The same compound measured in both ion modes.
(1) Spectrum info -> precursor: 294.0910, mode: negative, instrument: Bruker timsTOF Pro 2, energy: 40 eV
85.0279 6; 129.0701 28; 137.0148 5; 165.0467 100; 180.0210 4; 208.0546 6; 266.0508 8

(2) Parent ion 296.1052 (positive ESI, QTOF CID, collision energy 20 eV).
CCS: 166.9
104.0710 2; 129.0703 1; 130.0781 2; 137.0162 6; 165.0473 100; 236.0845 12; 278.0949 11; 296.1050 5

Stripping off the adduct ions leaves 295.0983 from 294.0910 as [M-H]-; 295.0979 from 296.1052 as [M+H]+.
FORMULA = C15H18ClNO3
FRAGMENTS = from the [M+H]+ precursor, 278.0949 C15H17ClNO2+, 236.0845 C13H15ClNO+, 165.0473 C10H10Cl+, 137.0162 C8H6Cl+
SMILES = CC(CC(=O)O)NC(=O)C1(c2ccc(Cl)cc2)CCC1
